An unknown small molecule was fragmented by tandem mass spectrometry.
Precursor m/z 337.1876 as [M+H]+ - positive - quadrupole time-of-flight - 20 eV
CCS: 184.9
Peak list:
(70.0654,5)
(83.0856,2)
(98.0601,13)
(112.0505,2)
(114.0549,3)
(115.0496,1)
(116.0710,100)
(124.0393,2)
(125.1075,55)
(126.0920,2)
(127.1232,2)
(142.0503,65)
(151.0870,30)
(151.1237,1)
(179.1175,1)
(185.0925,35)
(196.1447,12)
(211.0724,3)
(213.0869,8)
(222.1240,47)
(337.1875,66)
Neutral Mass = 336.1798
Fragments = 222.1240 C11H16N3O2+, 196.1447 C10H18N3O+, 185.0925 C8H13N2O3+, 151.0870 C8H11N2O+, 142.0503 C6H8NO3+, 125.1075 C7H13N2+, 116.0710 C5H10NO2+, 98.0601 C5H8NO+
Diagnostic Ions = 70.0654 = pyrrolinium (proline/pyrrolidine immonium)
Formula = C16H24N4O4
Name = 1-{[1-(3-cyclohexyl-1,2,4-oxadiazol-5-yl)ethyl]carbamoyl}pyrrolidine-3-carboxylic acid
Smiles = CC(NC(=O)N1CCC(C(=O)O)C1)c1nc(C2CCCCC2)no1
